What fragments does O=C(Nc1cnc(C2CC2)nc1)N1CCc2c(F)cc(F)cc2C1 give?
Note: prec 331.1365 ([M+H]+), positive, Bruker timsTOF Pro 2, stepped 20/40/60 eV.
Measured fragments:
```
79.0299  2%
106.0405  4% [C5H4N3+]
107.0610  3%
134.0357  19% [C6H4N3O+]
162.0673  100% [C8H8N3O+]
170.0782  7% [C9H10F2N+]
331.1378  29% [C17H17F2N4O+]
```
Ion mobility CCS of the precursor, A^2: 183.0
